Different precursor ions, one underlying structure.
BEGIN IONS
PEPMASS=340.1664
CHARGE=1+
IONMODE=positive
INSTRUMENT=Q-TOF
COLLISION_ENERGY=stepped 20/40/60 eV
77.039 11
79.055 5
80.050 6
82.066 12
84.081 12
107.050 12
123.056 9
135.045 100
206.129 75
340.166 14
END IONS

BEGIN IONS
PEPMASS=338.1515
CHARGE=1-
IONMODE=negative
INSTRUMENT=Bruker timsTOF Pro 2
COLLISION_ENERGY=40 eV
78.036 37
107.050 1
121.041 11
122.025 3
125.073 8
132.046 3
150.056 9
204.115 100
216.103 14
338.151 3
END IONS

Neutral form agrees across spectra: 339.1591 from 340.1664 as [M+H]+; 339.1588 from 338.1515 as [M-H]-.
Question: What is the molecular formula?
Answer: C19H21N3O3
Question: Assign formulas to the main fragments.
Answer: from the [M-H]- precursor, 216.103 C13H14NO2-, 204.115 C11H14N3O-, 150.056 C8H8NO2-, 121.041 C6H5N2O-, 78.036 C5H4N-
Question: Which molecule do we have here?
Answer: N-[1-(2-hydroxy-4-methylbenzoyl)piperidin-4-yl]pyridine-4-carboxamide
Question: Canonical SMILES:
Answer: Cc1ccc(C(=O)N2CCC(NC(=O)c3ccncc3)CC2)c(O)c1
